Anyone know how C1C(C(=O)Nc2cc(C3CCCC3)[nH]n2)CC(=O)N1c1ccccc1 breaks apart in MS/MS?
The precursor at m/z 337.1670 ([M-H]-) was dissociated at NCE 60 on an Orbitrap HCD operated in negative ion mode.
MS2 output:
150.1030; I=100
176.0822; I=53
204.1135; I=50
188.1185; I=25
232.1084; I=25
186.1030; I=18
92.0500; I=14
146.0605; I=7
186.0553; I=5
160.0874; I=5
162.1030; I=5
244.1085; I=4
53.0028; I=4
202.0979; I=3
218.1292; I=3
41.9980; I=2
